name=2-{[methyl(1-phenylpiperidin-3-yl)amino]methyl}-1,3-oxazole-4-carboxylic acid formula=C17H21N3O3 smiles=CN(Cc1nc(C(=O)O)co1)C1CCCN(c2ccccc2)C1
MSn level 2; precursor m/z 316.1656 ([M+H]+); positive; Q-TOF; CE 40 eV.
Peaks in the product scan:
104.0502 (7, C7H6N+), 106.0660 (2, C7H8N+), 118.0659 (4, C8H8N+), 130.0659 (3, C9H8N+), 132.0817 (19, C9H10N+), 146.0970 (3, C10H12N+), 158.0971 (17, C11H12N+), 160.1128 (100, C11H14N+)
CCS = 168.2
